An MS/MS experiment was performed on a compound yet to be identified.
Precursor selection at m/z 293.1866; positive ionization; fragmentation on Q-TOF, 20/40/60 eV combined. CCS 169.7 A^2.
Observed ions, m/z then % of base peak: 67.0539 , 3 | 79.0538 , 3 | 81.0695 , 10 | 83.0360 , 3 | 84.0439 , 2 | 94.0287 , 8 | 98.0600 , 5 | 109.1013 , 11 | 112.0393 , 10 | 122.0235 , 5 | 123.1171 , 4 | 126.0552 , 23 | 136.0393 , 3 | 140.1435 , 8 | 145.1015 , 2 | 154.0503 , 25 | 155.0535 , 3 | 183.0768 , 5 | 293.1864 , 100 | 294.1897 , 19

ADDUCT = [M+H]+
FORMULA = C16H24N2O3
GROUPS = amide; methoxy; pyrrolidine
SMILES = COc1cc(CCC(=O)N2CC(C)(C)C3CCCC32)on1
